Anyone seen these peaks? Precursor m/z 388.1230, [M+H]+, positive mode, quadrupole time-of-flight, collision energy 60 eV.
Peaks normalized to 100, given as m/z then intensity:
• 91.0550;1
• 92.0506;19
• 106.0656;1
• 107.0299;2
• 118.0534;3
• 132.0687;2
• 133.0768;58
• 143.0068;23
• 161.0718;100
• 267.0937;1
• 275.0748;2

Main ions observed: 143.0068 C7H5ClF+
Which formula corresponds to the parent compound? C20H19ClFN3O2
Q: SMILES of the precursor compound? Cn1c(=O)n(CC(=O)N(Cc2c(F)cccc2Cl)C2CC2)c2ccccc21
